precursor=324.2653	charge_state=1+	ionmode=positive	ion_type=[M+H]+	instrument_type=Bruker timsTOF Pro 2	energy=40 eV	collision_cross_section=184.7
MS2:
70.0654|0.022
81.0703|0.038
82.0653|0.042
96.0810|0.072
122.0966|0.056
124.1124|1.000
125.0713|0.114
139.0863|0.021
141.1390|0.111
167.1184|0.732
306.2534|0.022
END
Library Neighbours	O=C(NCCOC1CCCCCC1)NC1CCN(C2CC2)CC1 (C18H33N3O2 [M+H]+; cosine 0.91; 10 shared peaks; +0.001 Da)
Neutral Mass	323.2573
Candidate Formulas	C11H33N9S (+0.2 ppm), C18H33N3O2 (+2.3 ppm), C13H34ClN7 (+5.0 ppm); 7 CHNOPSFCl formulas within 10 ppm
Formula	C18H33N3O2
Fragments	167.1184 C9H15N2O+; 141.1390 C8H17N2+; 125.0713 C6H9N2O+; 124.1124 C8H14N+; 96.0810 C6H10N+
Smiles	C=CCN1CCC(NC(=O)NCC(C)(O)C2CCCCC2)CC1
